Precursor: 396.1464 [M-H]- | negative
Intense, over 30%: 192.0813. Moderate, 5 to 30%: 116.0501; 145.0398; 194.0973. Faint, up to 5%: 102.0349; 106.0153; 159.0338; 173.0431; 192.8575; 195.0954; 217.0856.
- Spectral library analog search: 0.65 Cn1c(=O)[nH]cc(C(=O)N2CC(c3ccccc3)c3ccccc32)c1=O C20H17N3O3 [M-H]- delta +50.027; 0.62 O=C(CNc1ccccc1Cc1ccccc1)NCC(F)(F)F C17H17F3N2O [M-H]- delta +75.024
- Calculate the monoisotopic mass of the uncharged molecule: 397.1539
- Possible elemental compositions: C23H19N5O2 (-0.5 ppm), C13H25F2N7OS2 (+1.7 ppm), C10H21ClF5N9 (+2.1 ppm); 109 CHNOPSFCl formulas within 10 ppm
- Elemental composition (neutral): C23H19N5O2
- Key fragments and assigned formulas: 194.0973 C14H12N-, 192.0813 C14H10N-, 116.0501 C8H6N-
- Candidate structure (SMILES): Cc1c(C(=O)N2CC(c3ccccc3)c3ccccc32)cnn1-c1ccc(=O)[nH]n1
- Which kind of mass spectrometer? Bruker timsTOF Pro 2
- Which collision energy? 60 eV
- Collision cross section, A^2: 284.9
